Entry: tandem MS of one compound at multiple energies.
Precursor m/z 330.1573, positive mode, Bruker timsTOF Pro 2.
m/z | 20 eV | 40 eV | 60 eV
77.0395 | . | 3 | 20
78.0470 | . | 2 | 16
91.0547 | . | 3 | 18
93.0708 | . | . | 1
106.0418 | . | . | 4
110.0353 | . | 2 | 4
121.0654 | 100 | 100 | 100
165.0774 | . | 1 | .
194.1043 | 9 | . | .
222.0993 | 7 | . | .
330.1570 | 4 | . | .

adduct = [M+H]+
formula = C16H19N5O3
smiles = COc1ccc(CN2CCC(NC(=O)c3cnn(C)n3)C2=O)cc1
